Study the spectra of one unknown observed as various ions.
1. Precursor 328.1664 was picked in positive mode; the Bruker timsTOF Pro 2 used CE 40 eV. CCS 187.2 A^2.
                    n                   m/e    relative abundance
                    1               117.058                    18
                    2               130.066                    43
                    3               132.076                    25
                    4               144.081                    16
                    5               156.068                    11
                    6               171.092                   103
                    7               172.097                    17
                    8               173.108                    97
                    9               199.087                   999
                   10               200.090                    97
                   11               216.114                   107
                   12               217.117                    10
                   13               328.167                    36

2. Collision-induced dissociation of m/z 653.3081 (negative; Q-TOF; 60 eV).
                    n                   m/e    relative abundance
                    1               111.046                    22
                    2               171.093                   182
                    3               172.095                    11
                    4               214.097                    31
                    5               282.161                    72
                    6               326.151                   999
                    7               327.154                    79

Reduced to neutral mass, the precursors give 327.1591 from 328.1664 as [M+H]+; 327.1577 from 653.3081 as [2M-H]-.
Formula: C18H21N3O3
Fragments: from the [M+H]+ precursor, 216.114 C12H14N3O+, 199.087 C12H11N2O+, 173.108 C11H13N2+, 171.092 C11H11N2+, 130.066 C9H8N+
Name: 3-[4-(3,5-dimethyl-1H-pyrazol-1-yl)benzamido]cyclopentane-1-carboxylic acid
Smiles: Cc1cc(C)n(-c2ccc(C(=O)NC3CCC(C(=O)O)C3)cc2)n1
